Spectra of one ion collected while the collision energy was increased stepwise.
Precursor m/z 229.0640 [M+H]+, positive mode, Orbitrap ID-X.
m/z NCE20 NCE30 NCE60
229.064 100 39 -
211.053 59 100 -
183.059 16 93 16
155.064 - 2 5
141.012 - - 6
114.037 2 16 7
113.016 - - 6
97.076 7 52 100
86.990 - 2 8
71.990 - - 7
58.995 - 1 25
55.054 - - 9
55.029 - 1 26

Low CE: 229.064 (C9H13N2O3S+) most intense. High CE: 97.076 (C5H9N2+) most intense.
Q: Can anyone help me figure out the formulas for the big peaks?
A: 211.053 C9H11N2O2S+; 183.059 C8H11N2OS+; 114.037 C5H8NS+; 97.076 C5H9N2+; 58.995 C2H3S+; 55.029 C2H3N2+
Q: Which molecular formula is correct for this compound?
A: C9H12N2O3S
Q: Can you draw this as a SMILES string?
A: C1(N2CCCC2)=NC(=O)C(CC(=O)O)S1
